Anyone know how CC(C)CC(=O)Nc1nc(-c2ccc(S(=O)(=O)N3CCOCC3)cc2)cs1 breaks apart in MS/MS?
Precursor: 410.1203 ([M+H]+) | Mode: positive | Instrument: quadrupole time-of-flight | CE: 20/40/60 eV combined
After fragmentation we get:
faint [<5%]: [104.0496, 148.0221 [C8H6NS+], 178.0360]
moderate [5-30%]: [86.0601 [C4H8NO+], 134.0189, 177.0391, 191.0279, 238.9946 [C9H7N2O2S2+], 328.0605 [C16H14N3OS2+]]
intense [>30%]: [175.0329 [C9H7N2S+], 176.0403 [C9H8N2S+], 326.0634 [C13H16N3O3S2+], 410.1213 [C18H24N3O4S2+]]
Ion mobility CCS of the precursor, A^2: 208.4
